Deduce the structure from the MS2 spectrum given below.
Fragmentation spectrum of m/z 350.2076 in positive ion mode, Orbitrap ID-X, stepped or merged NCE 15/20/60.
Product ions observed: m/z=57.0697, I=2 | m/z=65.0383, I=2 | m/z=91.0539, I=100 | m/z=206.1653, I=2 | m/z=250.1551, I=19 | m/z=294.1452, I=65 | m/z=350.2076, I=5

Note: [M+H]+ assumed; M = 350.2076 - 1.0073 = 349.2003 Da.
5 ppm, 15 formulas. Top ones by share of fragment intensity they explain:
C18H27N3O4 +0.5 ppm, 100%
C16H29F2N3OS +1.1 ppm, 100%
C11H27N9O2S -1.5 ppm, 99%
C12H28N7O3P +3.4 ppm, 100%
Tied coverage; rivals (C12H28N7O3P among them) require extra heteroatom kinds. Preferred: C18H27N3O4, +0.5 ppm, RDBE 7.
Key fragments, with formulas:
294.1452 C14H20N3O4+, loss of butene (C4H8)
250.1551 C13H20N3O2+, loss of C5H8O2 (Boc group as isobutene + CO2)
91.0539 C7H7+, loss of C11H21N3O4; benzyl/tropylium
These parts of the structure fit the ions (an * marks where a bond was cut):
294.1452 *OC(=O)N1CCC(NC(=O)OCc2ccccc2)C(N)C1
250.1551 *N1CCC(NC(=O)OCc2ccccc2)C(N)C1
91.0539 *Cc1ccccc1
Assigned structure CC(C)(C)OC(=O)N1CCC(NC(=O)OCc2ccccc2)C(N)C1; molecular formula C18H27N3O4.
